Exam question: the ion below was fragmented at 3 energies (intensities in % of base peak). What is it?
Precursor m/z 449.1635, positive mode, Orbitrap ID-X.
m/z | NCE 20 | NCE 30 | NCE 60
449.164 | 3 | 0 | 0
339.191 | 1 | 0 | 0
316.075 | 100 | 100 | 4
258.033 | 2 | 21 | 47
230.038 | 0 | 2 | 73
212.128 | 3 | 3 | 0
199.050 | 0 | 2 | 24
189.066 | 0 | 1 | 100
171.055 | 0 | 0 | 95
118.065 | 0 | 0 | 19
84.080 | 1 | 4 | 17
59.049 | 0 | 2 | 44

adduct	[M+H]+
formula	C24H24N4O3S
smiles	C(Cn1c(SCC(=O)N2CCCc3ccccc32)nc2c([nH]c3ccccc32)c1=O)OC
